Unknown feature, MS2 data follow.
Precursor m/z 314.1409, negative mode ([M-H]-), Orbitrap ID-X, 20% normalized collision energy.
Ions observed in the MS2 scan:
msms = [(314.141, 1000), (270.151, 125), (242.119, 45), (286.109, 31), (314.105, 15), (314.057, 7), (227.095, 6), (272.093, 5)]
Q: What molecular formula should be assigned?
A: C18H21NO4
Q: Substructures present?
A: ester, benzene ring, pyridine
Q: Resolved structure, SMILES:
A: CCCn1c(C)c(C(=O)OCC)c(O)c(-c2ccccc2)c1=O
